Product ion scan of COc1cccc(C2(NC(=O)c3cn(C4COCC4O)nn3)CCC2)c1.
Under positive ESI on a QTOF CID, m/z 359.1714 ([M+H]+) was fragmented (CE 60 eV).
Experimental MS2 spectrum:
133.0655  100 C9H9O+;
118.0429  81 C6H4N3+;
121.0657  79 C8H9O+;
146.0737  62;
131.0495  57 C9H7O+;
91.0546  54 C7H7+;
103.0553  45 C8H7+;
90.0473  31 C7H6+
